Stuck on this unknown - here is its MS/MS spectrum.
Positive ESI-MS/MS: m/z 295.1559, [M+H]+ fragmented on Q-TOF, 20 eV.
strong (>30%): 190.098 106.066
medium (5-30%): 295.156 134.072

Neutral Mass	294.1481
Precursor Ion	C17H19N4O+
Fragments	190.098 C10H12N3O+, 134.072 C7H8N3+, 106.066 C7H8N+
Formula	C17H18N4O
Rdbe	11
Groups	amide; benzene ring; pyridine; imidazole
Smiles	CCC(=O)Nc1nc2ccccc2n1CCc1ccccn1
